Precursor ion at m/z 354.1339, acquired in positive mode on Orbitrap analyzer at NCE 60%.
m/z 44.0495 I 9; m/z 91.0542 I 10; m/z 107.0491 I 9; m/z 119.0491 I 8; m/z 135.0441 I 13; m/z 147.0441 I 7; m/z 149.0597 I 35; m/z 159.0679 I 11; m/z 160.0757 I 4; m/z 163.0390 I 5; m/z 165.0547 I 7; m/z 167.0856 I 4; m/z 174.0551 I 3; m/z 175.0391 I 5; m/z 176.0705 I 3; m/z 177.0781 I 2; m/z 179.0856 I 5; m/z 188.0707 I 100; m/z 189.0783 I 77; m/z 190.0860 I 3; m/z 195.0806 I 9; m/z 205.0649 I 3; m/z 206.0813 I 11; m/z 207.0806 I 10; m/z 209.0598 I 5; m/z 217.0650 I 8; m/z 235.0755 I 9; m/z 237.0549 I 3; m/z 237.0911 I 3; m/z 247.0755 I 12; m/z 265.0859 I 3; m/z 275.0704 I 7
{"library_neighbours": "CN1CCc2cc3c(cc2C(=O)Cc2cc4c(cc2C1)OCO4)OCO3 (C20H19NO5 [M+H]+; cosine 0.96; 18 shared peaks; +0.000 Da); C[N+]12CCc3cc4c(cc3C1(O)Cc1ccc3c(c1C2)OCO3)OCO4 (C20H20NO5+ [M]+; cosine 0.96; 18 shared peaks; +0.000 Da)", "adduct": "[M+H]+", "candidate_formulas": "C20H19NO5 (+0.9 ppm), C13H25ClN3O4P (-1.4 ppm), C21H23NS2 (-1.6 ppm); 33 CHNOPSFCl formulas within 5 ppm", "formula": "C20H19NO5", "diagnostic_ions": "135.0441 = methylenedioxybenzyl or methoxybenzoyl; 107.0491 = hydroxybenzyl; 91.0542 = benzyl/tropylium", "class": "Protopine alkaloids", "name": "protopine", "smiles": "C1c2c(ccc3c2OCO3)CC(=O)c2cc3c(cc2CCN1C)OCO3", "main_family": "Papaveraceae"}
